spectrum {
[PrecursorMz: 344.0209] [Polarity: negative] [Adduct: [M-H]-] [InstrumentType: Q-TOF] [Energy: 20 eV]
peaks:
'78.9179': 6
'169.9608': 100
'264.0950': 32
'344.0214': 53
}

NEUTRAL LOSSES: BrH (hydrogen bromide) to 264.0950
FORMULA: C16H13BrFN3
SMILES: Fc1ccc(-c2n[nH]cc2CNc2ccc(Br)cc2)cc1
